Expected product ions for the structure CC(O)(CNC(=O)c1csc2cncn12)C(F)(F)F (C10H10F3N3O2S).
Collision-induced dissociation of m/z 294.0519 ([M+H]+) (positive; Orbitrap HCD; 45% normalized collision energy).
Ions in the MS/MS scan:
peak 294.0516 100 C10H11F3N3O2S+
peak 154.0192 72
peak 98.0057 70
peak 150.9958 46 C6H3N2OS+
peak 267.0405 44
peak 126.0006 39
peak 143.0033 30
peak 169.0065 26
peak 123.0009 21 C5H3N2S+
peak 125.0166 21 C5H5N2S+
peak 100.0088 18
peak 95.9901 16
